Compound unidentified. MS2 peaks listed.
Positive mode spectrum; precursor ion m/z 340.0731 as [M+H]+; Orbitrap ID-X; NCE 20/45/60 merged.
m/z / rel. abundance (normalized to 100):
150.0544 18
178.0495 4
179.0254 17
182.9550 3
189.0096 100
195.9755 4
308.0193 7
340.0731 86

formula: C19H14ClNO3
smiles: O=C(Nc1ccc2c(c1)OCCO2)c1cccc2c(Cl)cccc12
